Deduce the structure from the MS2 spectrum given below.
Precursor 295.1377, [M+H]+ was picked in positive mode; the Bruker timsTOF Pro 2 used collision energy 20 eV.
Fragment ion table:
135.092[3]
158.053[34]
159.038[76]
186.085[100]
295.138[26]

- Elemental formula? C14H16F2N4O
- Tentative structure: CCN(C(=O)c1cc(C(F)F)n(C)n1)c1ncccc1C
